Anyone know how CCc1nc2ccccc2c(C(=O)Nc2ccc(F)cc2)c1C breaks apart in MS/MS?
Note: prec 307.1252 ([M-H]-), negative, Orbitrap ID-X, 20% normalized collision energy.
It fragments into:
      m/z    Height assignment
=============================
 307.1242       100 C19H16FN2O-
 170.0967        13
